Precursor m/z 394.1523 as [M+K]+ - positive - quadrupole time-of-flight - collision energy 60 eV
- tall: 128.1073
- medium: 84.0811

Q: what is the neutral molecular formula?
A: C20H25N3O3
Q: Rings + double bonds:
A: 10
Q: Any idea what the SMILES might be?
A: C1CC(Oc2cnccn2)CCC1NC(=O)COc1ccc(C)c(C)c1
